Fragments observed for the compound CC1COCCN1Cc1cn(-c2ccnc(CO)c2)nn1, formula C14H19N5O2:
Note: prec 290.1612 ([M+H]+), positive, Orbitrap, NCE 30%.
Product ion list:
faint (0-5%): m/z 133.0759 134.0600 136.0756 143.0603 204.1132
moderate (5-30%): m/z 80.0494 [C5H6N+] 116.0494 131.0603 138.0912 161.0709 262.1549
intense (30-100%): m/z 114.0912 [C6H12NO+]
